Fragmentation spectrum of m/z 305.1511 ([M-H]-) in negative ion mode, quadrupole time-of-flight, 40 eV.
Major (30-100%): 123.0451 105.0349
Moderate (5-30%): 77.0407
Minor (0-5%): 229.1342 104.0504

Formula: C16H22N2O4
Smiles: CC1(C)NC(=O)CCC1NC(=O)COc1ccc(CO)cc1
